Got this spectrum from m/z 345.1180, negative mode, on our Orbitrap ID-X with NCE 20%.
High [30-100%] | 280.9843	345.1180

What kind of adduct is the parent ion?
[M+Cl]-
Which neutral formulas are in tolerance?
C21H23Cl (-0.7 ppm), C12H27N2O3PS (+1.9 ppm), C16H20F2N2O2 (-2.2 ppm), C11H23FN4O3S (+3.6 ppm); 14 CHNOPSFCl formulas within 5 ppm
Neutral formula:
C16H20F2N2O2
